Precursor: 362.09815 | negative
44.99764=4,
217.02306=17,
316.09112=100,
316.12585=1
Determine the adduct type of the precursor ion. [M+HCOO]-
Neutral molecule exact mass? 317.0998
Formulas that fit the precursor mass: C10H15F4N3O4 (+0.2 ppm), C16H16FN3OS (+0.4 ppm), C11H19F3NO4P (-1.4 ppm), C12H19ClF3NO3 (-1.9 ppm), C13H14F3N3O3 (+3.9 ppm); 23 CHNOPSFCl formulas within 5 ppm
Which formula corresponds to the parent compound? C16H16FN3OS
What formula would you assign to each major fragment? 316.09112 C16H15FN3OS-, 217.02306 C11H6FN2S-
Sum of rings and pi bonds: 10
Molecular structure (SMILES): CC(C)(C)NC(=O)c1csc2nc(-c3ccc(F)cc3)cn12
Which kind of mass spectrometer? Orbitrap ID-X
Energy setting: 15% (normalized)
